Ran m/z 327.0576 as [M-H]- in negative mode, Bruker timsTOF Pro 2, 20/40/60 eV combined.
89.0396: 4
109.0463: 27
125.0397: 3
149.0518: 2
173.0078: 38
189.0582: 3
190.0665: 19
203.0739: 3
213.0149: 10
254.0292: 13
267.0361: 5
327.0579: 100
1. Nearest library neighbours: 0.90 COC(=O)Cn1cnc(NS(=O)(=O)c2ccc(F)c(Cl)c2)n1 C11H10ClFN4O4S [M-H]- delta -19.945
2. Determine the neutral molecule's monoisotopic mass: 328.0642
3. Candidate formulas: C21H13O2P (-1.3 ppm), C12H13FN4O4S (+2.2 ppm), C12H8N8O4 (-6.0 ppm), C20H12N2OS (-6.6 ppm), C13H14FN2O5P (+7.4 ppm); 92 CHNOPSFCl formulas within 10 ppm
4. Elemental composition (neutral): C12H13FN4O4S
5. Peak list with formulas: 267.0361 C10H8FN4O2S-; 173.0078 C7H6FO2S-; 109.0463 C7H6F-; 89.0396 C7H5-
6. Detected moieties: ester, methoxy, sulfonamide, benzene ring, aryl fluoride
7. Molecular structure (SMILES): c1(NS(=O)(=O)c2cc(C)cc(F)c2)ncn(CC(=O)OC)n1
